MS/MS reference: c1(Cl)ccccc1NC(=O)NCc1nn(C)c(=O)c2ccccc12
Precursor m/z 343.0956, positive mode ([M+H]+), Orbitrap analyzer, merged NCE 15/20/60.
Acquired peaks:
intense (30-100%) | 146.0596,173.0709
moderate (5-30%) | 145.0518,145.0756,155.0599,190.0975,216.0770,343.0964
